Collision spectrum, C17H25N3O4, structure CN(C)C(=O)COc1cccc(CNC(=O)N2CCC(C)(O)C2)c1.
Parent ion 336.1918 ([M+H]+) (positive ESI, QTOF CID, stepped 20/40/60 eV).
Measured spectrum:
77.040 27 C6H5+
79.055 26 C6H7+
82.064 58 C5H8N+
84.081 965 C5H10N+
91.054 176 C7H7+
93.072 61 C7H9+
102.093 999 C5H12NO+
121.066 100 C8H9O+
192.101 142 C11H14NO2+
235.108 44 C12H15N2O3+
236.115 32
318.181 54 C17H24N3O3+
336.189 26 C17H26N3O4+
Ion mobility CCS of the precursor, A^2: 174.1
